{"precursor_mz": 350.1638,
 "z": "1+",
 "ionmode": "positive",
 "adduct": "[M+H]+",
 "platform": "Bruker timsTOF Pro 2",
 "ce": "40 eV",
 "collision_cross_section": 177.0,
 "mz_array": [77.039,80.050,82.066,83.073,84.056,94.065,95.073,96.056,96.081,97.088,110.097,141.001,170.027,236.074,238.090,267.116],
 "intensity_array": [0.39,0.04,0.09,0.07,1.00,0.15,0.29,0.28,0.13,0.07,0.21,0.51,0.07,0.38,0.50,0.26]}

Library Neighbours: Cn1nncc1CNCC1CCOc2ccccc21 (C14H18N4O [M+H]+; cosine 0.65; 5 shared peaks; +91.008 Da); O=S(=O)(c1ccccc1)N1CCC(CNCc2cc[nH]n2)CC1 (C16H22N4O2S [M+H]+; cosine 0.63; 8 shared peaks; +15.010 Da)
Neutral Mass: 349.1572
Candidate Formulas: C16H23N5O2S (-2.1 ppm), C14H17F2N9 (-2.8 ppm), C8H22ClF2N9O2 (+3.5 ppm), C11H21ClFN9O (+6.8 ppm); 52 CHNOPSFCl formulas within 10 ppm
Formula: C16H23N5O2S
Diagnostic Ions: 77.039 = phenyl
Groups: secondary amine; sulfonamide; benzene ring; piperidine
Smiles: O=S(=O)(c1ccccc1)N1CCC(CNCc2cnnn2C)CC1
Name: {[1-(benzenesulfonyl)piperidin-4-yl]methyl}[(1-methyl-1H-1,2,3-triazol-5-yl)methyl]amine
